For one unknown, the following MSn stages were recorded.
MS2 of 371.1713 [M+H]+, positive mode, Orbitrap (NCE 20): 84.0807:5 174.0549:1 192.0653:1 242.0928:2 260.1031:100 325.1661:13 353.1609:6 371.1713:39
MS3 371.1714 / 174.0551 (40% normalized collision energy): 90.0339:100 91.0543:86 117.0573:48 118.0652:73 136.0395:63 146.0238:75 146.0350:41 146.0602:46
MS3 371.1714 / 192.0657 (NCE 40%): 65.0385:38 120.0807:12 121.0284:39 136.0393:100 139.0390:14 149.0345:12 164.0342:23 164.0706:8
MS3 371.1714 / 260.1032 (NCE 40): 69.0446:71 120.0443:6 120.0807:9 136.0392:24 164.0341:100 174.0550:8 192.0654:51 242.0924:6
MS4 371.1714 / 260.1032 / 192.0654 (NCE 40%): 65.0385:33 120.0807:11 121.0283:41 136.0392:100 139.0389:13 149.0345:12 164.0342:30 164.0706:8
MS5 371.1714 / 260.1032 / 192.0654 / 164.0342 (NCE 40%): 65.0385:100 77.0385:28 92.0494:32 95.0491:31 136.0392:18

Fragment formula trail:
C19H23N4O4+, minus C9H15N3O2 gives C10H8NO2+
C19H23N4O4+, minus C9H13N3O gives C10H10NO3+
FORMULA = C19H22N4O4
SMILES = O=C(CCn1ccnc1)Nc1cccc(C(=O)N2CCCCC2C(=O)O)c1
